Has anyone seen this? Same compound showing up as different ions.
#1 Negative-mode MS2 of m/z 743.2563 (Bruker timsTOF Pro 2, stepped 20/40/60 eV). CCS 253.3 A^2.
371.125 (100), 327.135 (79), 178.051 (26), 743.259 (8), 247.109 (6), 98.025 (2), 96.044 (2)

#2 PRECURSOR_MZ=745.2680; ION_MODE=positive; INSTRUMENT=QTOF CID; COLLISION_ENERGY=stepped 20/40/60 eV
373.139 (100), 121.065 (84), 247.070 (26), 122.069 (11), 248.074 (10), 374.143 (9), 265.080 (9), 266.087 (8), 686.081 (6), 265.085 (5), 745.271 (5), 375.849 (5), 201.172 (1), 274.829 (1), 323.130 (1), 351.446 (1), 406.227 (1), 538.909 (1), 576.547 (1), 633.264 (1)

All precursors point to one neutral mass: 372.1318 from 743.2563 as [2M-H]-; 372.1304 from 745.2680 as [2M+H]+.
FORMULA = C19H20N2O6
FRAGMENTS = from the [2M-H]- precursor, 371.125 C19H19N2O6-; 327.135 C18H19N2O4-; 247.109 C13H15N2O3-; 178.051 C9H8NO3-
SMILES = COc1ccc(CN2CC(C(=O)NCc3ccc(C(=O)O)o3)CC2=O)cc1
NAME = 5-[({1-[(4-methoxyphenyl)methyl]-5-oxopyrrolidin-3-yl}formamido)methyl]furan-2-carboxylic acid
